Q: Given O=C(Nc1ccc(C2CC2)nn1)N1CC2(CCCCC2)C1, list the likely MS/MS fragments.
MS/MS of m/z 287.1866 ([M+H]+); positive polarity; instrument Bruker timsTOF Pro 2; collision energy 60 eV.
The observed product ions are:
162.0665 100 C8H8N3O+
67.0543 79 C5H7+
92.0493 56 C6H6N+
79.0543 50 C6H7+
81.0697 47 C6H9+
119.0605 42 C7H7N2+
79.0292 39 C4H3N2+
95.0853 31 C7H11+
77.0386 31 C6H5+
107.0241 28 C5H3N2O+
91.0543 28 C7H7+
135.0559 25
65.0387 23 C5H5+
117.0453 23 C7H5N2+
136.0505 21 C6H6N3O+
109.1012 17 C8H13+
108.0314 15 C5H4N2O+
78.0334 14 C5H4N+
69.0085 14 C2HN2O+
80.0496 13 C5H6N+
